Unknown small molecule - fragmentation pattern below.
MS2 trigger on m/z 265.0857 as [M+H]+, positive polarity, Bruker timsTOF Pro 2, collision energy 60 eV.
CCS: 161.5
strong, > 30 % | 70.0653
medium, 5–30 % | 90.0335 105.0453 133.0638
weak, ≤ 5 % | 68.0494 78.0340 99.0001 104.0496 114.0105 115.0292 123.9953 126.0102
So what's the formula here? C12H13ClN4O. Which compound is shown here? N-(7-chloro-1H-indazol-3-yl)pyrrolidine-2-carboxamide. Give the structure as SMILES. O=C(Nc1n[nH]c2c(Cl)cccc12)C1CCCN1.
